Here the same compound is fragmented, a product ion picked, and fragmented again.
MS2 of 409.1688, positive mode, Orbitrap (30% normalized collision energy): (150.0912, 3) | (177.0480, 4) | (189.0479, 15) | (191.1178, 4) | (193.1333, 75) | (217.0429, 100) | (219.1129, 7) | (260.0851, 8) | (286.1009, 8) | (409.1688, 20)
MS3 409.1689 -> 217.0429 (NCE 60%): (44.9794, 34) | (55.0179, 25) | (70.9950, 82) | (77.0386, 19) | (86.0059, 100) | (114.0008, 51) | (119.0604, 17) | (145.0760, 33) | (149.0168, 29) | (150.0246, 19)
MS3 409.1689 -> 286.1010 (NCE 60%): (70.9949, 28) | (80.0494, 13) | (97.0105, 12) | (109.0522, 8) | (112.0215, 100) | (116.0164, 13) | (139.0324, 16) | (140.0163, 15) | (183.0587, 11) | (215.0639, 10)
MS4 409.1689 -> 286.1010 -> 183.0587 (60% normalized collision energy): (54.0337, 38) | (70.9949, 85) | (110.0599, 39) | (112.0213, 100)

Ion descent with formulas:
C22H25N4O2S+ -(C11H16N2O)-> C11H9N2OS+
C22H25N4O2S+ -(C7H9NO)-> C15H16N3OS+ -(C7H5N)-> C8H11N2OS+
Adduct: [M+H]+
Formula: C22H24N4O2S
Smiles: COc1ccccc1N1CCN(C(=O)Cc2csc(Nc3ccccc3)n2)CC1
